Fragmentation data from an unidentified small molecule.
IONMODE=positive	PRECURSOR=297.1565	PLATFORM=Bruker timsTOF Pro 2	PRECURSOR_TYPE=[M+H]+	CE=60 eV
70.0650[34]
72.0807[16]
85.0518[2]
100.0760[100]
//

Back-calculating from [M+H]+, 297.1565 - 1.0073 yields a neutral mass of 296.1492 Da.
10 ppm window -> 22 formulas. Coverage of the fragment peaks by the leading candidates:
C10H21FN4O5 -1.3 ppm, 100%
C14H16N8 -1.9 ppm, 100%
C13H20N4O4 +2.6 ppm, 100%
C11H25N2O5P -3.0 ppm, 100%
C13H21ClN6 -8.1 ppm, 100%
Fragments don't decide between C13H20N4O4 and C14H16N8 here. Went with C13H20N4O4 (+2.6 ppm, RDBE 6).
Taking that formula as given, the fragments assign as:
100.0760 C5H10NO+, loss of C8H11N3O3; methylene-morpholinium
72.0807 C4H10N+, loss of C9H11N3O4
70.0650 C4H8N+, loss of C9H13N3O4
Formula C13H20N4O4 - structure O1CCN(C)C(C(=O)N2CC(OCc3nc(C)no3)C2)C1.
